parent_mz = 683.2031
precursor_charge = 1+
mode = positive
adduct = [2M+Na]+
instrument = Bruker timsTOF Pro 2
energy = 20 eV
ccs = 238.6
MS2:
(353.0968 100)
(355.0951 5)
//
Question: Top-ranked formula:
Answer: C14H22N2O3S2
